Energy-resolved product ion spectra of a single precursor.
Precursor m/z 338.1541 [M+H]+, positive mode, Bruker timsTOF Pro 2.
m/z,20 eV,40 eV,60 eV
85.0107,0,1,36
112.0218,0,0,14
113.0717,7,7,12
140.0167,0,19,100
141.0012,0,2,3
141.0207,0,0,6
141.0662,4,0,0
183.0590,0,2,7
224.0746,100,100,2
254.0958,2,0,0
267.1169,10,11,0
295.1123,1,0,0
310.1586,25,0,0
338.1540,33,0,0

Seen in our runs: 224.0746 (C11H14NO2S+) tops the low-energy scan, 140.0167 (C6H6NOS+) tops the high-energy scan.
Q: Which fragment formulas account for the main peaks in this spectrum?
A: 310.1586 C15H24N3O2S+; 267.1169 C13H19N2O2S+; 224.0746 C11H14NO2S+; 140.0167 C6H6NOS+; 113.0717 C5H9N2O+; 112.0218 C5H6NS+
Q: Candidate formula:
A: C16H23N3O3S
Q: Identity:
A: 2,2-dimethyl-N-[4-methyl-5-(2-methyl-3-oxopiperazine-1-carbonyl)thiophen-2-yl]propanamide
Q: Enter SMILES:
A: Cc1cc(NC(=O)C(C)(C)C)sc1C(=O)N1CCNC(=O)C1C
